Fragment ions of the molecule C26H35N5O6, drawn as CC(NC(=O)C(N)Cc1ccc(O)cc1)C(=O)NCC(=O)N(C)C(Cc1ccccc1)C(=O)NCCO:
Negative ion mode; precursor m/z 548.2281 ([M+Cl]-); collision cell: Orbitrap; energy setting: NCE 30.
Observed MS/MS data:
{74.0246, 20},
{178.0869, 156} "C10H12NO2-",
{179.0823, 84} "C9H11N2O2-",
{215.1141, 25},
{233.0924, 33},
{235.1078, 82},
{247.1078, 38},
{249.1234, 23},
{251.1026, 100},
{264.1342, 38},
{278.1496, 68},
{290.1134, 196},
{308.1238, 999},
{321.1552, 524},
{333.1548, 26},
{451.1977, 50} "C24H27N4O5-",
{502.2236, 622},
{512.2492, 323},
{520.2346, 43}
